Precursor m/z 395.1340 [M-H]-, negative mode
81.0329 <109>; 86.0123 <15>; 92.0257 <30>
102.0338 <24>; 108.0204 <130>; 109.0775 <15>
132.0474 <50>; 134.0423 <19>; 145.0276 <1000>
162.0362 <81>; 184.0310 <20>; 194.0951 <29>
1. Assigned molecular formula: C18H19F3N4O3
2. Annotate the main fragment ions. 162.0362 C9H5FNO-, 145.0276 C7H4F3-, 108.0204 C4H2N3O-, 92.0257 C4H2N3-
3. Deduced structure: O=C(CNC(=O)c1ccccc1C(F)(F)F)Nc1cnn(CC2CCCO2)c1
4. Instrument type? Bruker timsTOF Pro 2
5. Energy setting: 60 eV
6. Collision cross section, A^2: 203.5
